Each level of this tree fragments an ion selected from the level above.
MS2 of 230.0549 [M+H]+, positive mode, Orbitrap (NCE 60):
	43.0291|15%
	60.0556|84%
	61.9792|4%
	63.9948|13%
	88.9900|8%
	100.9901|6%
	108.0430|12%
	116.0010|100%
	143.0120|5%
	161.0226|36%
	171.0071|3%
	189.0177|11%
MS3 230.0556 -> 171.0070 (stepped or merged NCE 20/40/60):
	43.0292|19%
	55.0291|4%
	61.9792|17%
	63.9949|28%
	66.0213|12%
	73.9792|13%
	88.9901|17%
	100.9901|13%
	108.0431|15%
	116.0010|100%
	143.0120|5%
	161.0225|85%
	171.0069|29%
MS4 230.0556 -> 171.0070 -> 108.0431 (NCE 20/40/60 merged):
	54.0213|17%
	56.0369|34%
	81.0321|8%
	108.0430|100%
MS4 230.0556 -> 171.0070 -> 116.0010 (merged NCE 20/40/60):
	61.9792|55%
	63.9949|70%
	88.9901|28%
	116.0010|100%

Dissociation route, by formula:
C6H9ClN7O+ -(CH5N3)-> C5H4ClN4O+ -(CClO)-> C4H4N4+
C6H9ClN7O+ -(CH5N3)-> C5H4ClN4O+ -(C2HNO)-> C3H3ClN3+
1. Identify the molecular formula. C6H8ClN7O
2. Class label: Organoheterocyclic compounds > Diazines > Pyrazines
3. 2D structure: NC(N)=NC(=O)c1nc(Cl)c(N)nc1N
4. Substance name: Amiloride
